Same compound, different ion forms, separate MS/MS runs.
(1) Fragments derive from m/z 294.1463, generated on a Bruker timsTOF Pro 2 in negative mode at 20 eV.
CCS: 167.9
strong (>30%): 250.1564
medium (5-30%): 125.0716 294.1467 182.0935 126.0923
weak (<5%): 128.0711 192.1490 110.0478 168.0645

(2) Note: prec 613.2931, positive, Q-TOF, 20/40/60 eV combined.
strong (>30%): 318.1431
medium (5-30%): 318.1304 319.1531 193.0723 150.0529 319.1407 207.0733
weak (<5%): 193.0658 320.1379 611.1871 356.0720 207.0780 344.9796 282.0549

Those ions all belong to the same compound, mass 295.1536 from 294.1463 as [M-H]-; 295.1519 from 613.2931 as [2M+Na]+.
Q: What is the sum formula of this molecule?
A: C14H21N3O4
Q: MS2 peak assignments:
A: from the [2M+Na]+ precursor, 318.1431 C14H21N3NaO4+, 150.0529 C6H9NNaO2+
Q: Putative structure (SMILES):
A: Cc1nn(C)c(C)c1OCC(=O)N1CCCC1CC(=O)O
